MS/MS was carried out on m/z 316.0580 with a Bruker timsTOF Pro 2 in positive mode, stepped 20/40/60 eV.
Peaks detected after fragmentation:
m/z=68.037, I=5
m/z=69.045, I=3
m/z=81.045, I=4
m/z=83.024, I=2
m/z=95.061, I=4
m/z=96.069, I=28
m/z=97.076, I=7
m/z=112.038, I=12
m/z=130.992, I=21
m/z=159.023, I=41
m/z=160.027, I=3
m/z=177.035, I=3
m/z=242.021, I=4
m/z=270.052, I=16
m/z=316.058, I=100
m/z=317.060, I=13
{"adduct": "[M+H]+", "formula": "C9H12F3N3O4S", "smiles": "CCn1cc(S(=O)(=O)NC(CC(F)(F)F)C(=O)O)cn1"}
